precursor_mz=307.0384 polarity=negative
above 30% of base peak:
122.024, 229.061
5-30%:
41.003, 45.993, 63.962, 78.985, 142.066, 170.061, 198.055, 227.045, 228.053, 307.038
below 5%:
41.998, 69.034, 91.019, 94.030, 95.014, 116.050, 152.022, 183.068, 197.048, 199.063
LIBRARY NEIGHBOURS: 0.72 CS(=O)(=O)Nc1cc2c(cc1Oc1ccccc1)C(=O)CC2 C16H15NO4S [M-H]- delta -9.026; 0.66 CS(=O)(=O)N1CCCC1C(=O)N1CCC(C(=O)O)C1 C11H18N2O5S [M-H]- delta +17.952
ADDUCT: [M-H]-
FORMULA: C13H12N2O5S
PRECURSOR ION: C13H11N2O5S-
FRAGMENTS: 229.061 C12H9N2O3-, 228.053 C12H8N2O3-, 198.055 C12H8NO2-, 122.024 C6H4NO2-, 45.993 NO2-
GROUPS: aniline nitrogen; nitro; sulfonamide; benzene ring
SMILES: c1(Oc2cc([N+](=O)[O-])ccc2NS(C)(=O)=O)ccccc1
NAME: nimesulide
INSTRUMENT: Orbitrap ID-X, MSn scans merged into one pseudo-MS2
COLLISION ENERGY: NCE 20/30/40/60 merged
